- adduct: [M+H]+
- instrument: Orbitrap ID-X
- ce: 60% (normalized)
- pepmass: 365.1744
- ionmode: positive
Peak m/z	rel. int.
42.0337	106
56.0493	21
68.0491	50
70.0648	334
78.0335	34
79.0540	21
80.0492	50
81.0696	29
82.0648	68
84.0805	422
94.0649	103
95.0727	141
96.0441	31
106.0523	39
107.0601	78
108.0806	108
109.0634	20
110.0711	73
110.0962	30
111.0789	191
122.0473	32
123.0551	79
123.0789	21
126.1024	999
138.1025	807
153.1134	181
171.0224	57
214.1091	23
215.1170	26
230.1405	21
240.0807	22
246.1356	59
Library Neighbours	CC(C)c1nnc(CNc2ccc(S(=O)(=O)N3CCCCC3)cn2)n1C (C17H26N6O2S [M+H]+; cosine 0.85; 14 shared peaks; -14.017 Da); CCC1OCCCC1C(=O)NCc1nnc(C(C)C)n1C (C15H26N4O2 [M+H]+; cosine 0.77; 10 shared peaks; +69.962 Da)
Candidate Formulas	C10H27Cl2FN8O (+0.6 ppm), C16H24N6O2S (-2.8 ppm), C16H21FN6O3 (+3.3 ppm), C18H27F3O2S (-3.5 ppm); 36 CHNOPSFCl formulas within 5 ppm
Formula	C16H24N6O2S
Precursor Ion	C16H25N6O2S+
Diagnostic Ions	70.0648 = pyrrolinium (proline/pyrrolidine immonium)
Smiles	c1(C(C)C)nnc(CNc2ccc(S(=O)(=O)N3CCCC3)cn2)n1C
